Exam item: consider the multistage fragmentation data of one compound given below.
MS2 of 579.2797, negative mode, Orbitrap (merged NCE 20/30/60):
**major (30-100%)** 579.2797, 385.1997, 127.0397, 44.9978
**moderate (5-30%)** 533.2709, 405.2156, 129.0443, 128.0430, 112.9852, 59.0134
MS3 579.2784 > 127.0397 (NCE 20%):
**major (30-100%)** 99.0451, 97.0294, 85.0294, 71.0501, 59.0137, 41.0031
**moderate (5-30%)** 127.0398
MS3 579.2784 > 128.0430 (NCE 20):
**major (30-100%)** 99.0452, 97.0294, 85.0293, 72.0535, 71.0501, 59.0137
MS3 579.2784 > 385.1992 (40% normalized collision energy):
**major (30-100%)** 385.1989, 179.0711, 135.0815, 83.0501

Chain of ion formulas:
C30H43O11- -(C24H36O8)-> C6H7O3-
C30H43O11- -(C7H14O6)-> C23H29O5-
- Selected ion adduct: [M+HCOO]-
- What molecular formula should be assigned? C29H42O9
- Structural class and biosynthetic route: Terpenoids / Steroids
- Tentative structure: C1(C)OC(OC2CCC3(C=O)C4CCC5(C)C(C6=CC(=O)OC6)CCC5(O)C4CCC3(O)C2)CC(O)C1O
- From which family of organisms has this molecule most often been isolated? Brassicaceae
